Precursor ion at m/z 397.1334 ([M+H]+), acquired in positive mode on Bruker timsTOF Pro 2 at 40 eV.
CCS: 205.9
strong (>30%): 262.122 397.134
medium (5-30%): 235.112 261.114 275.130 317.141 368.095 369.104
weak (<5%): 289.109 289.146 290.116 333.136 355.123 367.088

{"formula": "C20H20N4O3S", "precursor_ion": "C20H21N4O3S+", "fragments": "369.104 C18H17N4O3S+; 368.095 C18H16N4O3S+; 317.141 C19H17N4O+; 275.130 C17H15N4+; 261.114 C16H13N4+", "name": "1-ethyl-6-[(6-methanesulfonylquinazolin-4-yl)amino]-1,2,3,4-tetrahydroquinolin-2-one", "smiles": "CCN1C(=O)CCc2cc(Nc3ncnc4ccc(S(C)(=O)=O)cc34)ccc21"}
